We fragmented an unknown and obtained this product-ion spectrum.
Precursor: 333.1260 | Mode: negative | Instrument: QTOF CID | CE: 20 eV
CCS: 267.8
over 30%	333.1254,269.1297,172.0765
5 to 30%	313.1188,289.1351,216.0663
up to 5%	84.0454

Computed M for [M+HCOO]-: 333.1260 - 44.9982 = 288.1278
Taking C16H17FN2O2 from the 27 candidates at 10 ppm (+1.4 ppm error, RDBE 9).
Observed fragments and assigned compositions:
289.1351 C16H18FN2O2-, loss of CO2
269.1297 C16H17N2O2-, loss of CHFO2
Parts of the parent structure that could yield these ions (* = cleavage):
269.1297 *c1ccc(=O)n(CC(=O)Nc2c(C)cccc2CC)c1
Solution: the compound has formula C16H17FN2O2 and SMILES CCc1cccc(C)c1NC(=O)Cn1cc(F)ccc1=O.
